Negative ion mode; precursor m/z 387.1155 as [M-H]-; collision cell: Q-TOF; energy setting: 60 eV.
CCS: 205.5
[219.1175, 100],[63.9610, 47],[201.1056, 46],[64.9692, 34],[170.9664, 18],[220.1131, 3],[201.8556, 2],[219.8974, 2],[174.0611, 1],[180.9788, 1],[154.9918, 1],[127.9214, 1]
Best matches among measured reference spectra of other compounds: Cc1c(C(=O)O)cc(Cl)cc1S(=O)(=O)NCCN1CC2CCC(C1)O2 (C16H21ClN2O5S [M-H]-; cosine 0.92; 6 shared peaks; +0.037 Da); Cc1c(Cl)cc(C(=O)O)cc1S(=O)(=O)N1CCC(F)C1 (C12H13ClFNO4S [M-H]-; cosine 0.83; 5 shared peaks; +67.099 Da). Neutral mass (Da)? 388.1224. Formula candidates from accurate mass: C14H20N4O9 (-0.6 ppm), C17H25ClN2O4S (+1.1 ppm), C16H30Cl2O4S (-3.6 ppm), C17H26Cl2N4S (-7.1 ppm), C17H24O8S (+9.2 ppm); 150 CHNOPSFCl formulas within 10 ppm. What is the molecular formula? C17H25ClN2O4S. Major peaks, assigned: 219.1175 C9H19N2O2S-, 170.9664 C7H4ClOS-, 64.9692 HO2S-, 63.9610 O2S-. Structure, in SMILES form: Cc1c(C(=O)O)cc(Cl)cc1S(=O)(=O)NCC1N(C)CCCC1(C)C. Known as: 5-chloro-2-methyl-3-{[(1,3,3-trimethylpiperidin-2-yl)methyl]sulfamoyl}benzoic acid.
